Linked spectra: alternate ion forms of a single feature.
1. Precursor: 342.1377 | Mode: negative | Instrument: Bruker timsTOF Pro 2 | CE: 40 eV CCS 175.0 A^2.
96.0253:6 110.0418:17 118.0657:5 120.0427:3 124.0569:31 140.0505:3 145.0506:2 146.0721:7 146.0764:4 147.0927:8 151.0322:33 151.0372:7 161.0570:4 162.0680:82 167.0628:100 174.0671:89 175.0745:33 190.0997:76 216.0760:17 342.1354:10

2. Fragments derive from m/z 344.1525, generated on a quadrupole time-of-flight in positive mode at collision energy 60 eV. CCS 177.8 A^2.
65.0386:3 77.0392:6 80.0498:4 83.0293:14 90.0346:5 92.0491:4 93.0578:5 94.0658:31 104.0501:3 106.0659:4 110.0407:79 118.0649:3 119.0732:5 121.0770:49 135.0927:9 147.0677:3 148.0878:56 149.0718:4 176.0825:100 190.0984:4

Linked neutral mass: 343.1450 from 342.1377 as [M-H]-, 343.1452 from 344.1525 as [M+H]+
Q: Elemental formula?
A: C17H18FN5O2
Q: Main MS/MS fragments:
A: from the [M+H]+ precursor, 110.0407 C6H5FN+; 92.0491 C6H6N+; 80.0498 C5H6N+
Q: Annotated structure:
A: Cc1nc2cc(O)nn2c(C)c1CCC(=O)NCc1ccc(F)cn1
